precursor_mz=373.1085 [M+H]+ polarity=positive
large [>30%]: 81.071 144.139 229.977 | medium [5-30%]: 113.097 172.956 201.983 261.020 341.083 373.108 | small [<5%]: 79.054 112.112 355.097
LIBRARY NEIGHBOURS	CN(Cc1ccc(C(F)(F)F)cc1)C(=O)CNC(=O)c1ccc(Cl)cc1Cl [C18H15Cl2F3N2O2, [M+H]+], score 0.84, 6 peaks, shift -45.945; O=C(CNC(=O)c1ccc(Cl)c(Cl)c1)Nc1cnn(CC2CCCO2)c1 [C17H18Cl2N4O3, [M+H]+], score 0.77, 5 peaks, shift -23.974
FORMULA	C17H22Cl2N2O3
NEUTRAL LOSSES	CH4O (methanol) to 341.083
GROUPS	amide, methoxy, benzene ring, aryl chloride
SMILES	COC1CCC(N(C)C(=O)CNC(=O)c2ccc(Cl)c(Cl)c2)CC1
INSTRUMENT	Bruker timsTOF Pro 2
COLLISION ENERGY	20 eV
CCS	194.4
